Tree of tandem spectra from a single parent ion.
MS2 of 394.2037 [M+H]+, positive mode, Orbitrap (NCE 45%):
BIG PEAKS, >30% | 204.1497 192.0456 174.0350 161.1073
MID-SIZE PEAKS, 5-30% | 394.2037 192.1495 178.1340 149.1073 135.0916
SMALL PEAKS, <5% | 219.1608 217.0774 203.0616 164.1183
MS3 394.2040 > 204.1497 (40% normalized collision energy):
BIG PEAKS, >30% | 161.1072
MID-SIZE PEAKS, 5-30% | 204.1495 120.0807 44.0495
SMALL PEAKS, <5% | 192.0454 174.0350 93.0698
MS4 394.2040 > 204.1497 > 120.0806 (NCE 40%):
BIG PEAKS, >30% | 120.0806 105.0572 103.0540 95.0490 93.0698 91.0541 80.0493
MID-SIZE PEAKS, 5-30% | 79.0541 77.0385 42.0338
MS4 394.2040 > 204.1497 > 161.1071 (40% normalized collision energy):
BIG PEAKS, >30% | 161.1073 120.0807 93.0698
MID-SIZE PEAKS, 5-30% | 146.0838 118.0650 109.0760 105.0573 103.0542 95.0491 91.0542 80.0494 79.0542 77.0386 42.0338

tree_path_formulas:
C22H25FN5O+ -(C10H7FN2O)-> C12H18N3+ -(C4H8N2)-> C8H10N+
C22H25FN5O+ -(C10H7FN2O)-> C12H18N3+ -(C2H5N)-> C10H13N2+
FORMULA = C22H24FN5O
SMILES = C1Cn2c(C)nc(C3CCN(C(=O)c4cc(F)cc5cccnc45)CC3)c2CN1
